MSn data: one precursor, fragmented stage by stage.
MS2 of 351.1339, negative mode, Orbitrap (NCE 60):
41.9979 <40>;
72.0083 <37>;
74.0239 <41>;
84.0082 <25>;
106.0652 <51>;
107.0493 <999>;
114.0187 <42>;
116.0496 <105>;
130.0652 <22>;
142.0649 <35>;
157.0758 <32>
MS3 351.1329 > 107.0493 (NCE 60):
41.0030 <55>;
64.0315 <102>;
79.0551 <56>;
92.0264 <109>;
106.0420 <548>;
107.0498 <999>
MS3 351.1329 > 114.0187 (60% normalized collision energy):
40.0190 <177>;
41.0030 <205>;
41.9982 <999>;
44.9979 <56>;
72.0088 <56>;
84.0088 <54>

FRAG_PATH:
C20H19N2O4- -(C13H12N2O3)-> C7H7O-
{"adduct": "[M-H]-", "formula": "C20H20N2O4", "class": "Amino acids, peptides, and analogues", "smiles": "Cc1ccccc1OCC(=O)NC(Cc1c[nH]c2ccccc12)C(=O)O", "name": "3-indol-3-yl-2-[2-(2-methylphenoxy)acetylamino]propanoic acid"}
